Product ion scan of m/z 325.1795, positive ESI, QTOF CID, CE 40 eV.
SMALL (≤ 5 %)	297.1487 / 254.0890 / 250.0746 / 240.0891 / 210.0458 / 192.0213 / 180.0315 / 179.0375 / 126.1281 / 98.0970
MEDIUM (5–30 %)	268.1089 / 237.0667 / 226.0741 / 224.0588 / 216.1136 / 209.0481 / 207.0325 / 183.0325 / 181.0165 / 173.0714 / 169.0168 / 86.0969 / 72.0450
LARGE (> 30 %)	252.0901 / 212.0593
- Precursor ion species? [M+H]+
- Neutral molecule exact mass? 324.1717
- Give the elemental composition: C16H25ClN4O
- Which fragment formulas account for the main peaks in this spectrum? 252.0901 C12H15ClN3O+, 226.0741 C10H13ClN3O+, 212.0593 C9H11ClN3O+
- Top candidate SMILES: CCN(CC)C1CCN(c2ncc(C(=O)N(C)C)cc2Cl)C1
